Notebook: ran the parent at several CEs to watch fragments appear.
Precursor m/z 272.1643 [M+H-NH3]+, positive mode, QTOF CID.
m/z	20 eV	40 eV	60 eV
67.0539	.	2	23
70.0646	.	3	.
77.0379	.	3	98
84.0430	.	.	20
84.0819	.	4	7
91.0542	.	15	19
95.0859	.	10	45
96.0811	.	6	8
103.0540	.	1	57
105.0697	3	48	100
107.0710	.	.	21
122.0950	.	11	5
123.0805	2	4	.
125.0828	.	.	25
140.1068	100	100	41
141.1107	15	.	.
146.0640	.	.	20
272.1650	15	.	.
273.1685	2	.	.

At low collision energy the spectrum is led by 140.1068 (C8H14NO+); at high energy, 105.0697 (C8H9+) takes over.
Assign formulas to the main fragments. 140.1068 C8H14NO+, 125.0828 C7H11NO+, 122.0950 C8H12N+, 107.0710 C7H9N+, 105.0697 C8H9+, 103.0540 C8H7+, 95.0859 C7H11+, 91.0542 C7H7+. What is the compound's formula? C17H24N2O2. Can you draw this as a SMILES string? N(C(=O)CC(N)c1ccccc1)C1C2CCOC2C1(C)C. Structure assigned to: 3-amino-N-{7,7-dimethyl-2-oxabicyclo[3.2.0]heptan-6-yl}-3-phenylpropanamide.
